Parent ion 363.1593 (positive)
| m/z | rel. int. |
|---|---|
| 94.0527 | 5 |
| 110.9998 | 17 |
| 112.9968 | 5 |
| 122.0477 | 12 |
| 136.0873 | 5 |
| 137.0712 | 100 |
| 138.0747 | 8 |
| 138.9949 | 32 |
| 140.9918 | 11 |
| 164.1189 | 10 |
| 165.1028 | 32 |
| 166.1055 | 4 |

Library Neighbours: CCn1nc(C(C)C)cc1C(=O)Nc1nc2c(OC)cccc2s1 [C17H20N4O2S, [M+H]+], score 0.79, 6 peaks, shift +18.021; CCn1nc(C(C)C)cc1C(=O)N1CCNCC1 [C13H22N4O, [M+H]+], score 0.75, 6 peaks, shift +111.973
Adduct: [M+H]+
Neutral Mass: 362.1510
Candidate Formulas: C13H20F2N6O4 (+1.7 ppm), C17H28Cl2N2O2 (-2.1 ppm), C18H23ClN4O2 (+3.0 ppm); 86 CHNOPSFCl formulas within 10 ppm
Formula: C18H23ClN4O2
Fragments: 165.1028 C9H13N2O+, 164.1189 C9H14N3+, 138.9949 C7H4ClO+, 137.0712 C7H9N2O+, 136.0873 C7H10N3+, 110.9998 C6H4Cl+, 94.0527 C5H6N2+
Smiles: CCn1nc(C(C)C)cc1C(=O)NCCNC(=O)c1ccccc1Cl
Instrument: Bruker timsTOF Pro 2
Collision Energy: 60 eV
Ccs: 190.6
